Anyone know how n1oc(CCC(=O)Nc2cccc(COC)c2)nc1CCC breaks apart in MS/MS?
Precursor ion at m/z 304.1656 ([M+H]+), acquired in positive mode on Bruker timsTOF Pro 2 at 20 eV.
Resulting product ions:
(83.061,96) [C4H7N2+]; (84.044,52); (85.076,189) [C4H9N2+]; (108.082,94) [C7H10N+]; (137.072,513) [C7H9N2O+]; (139.086,109) [C7H11N2O+]; (160.079,63); (165.064,230); (165.068,372); (167.081,50) [C8H11N2O2+]; (190.085,159); (230.093,44) [C12H12N3O2+]; (254.130,45) [C15H16N3O+]; (272.139,999) [C15H18N3O2+]
